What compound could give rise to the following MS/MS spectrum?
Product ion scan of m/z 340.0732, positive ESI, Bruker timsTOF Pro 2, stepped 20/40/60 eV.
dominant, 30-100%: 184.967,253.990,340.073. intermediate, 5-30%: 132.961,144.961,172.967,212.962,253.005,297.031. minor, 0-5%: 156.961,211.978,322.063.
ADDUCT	[M+H]+
FORMULA	C14H15Cl2N5O
GROUPS	amide, secondary amine, benzene ring, piperazine, aryl chloride
SMILES	Cc1nc(C(=O)N2CCNCC2)nn1-c1c(Cl)cccc1Cl
